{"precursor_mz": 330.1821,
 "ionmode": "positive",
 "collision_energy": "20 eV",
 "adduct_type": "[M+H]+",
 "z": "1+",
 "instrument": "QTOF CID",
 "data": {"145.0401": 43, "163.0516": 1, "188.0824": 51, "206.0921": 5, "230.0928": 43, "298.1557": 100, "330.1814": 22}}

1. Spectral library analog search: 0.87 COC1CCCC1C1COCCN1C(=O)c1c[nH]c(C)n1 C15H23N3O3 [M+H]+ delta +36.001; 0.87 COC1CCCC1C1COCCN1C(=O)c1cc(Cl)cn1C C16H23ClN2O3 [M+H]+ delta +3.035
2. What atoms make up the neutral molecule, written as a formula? C18H23N3O3
3. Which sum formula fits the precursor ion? C18H24N3O3+
4. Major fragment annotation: 298.1557 C17H20N3O2+, 230.0928 C12H12N3O2+, 206.0921 C10H12N3O2+, 188.0824 C10H10N3O+, 145.0401 C8H5N2O+
5. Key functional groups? amide, methoxy, benzene ring, morpholine, imidazole
6. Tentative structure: COC1CCCC1C1COCCN1C(=O)c1cccc2[nH]cnc12
